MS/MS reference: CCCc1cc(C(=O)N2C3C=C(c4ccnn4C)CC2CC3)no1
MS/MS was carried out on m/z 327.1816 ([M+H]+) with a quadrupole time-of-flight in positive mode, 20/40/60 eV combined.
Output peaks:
91.055 7 C7H7+
95.061 8 C5H7N2+
106.066 2 C7H8N+
107.062 3 C6H7N2+
117.058 3 C8H7N+
131.067 3
133.076 8 C8H9N2+
138.055 2 C7H8NO2+
145.077 3 C9H9N2+
146.084 3 C9H10N2+
147.092 7 C9H11N2+
159.091 2 C10H11N2+
160.088 8 C9H10N3+
161.102 3
173.108 14 C11H13N2+
174.103 21 C10H12N3+
190.134 4 C11H16N3+
327.183 100 C18H23N4O2+
Collision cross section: 185.8
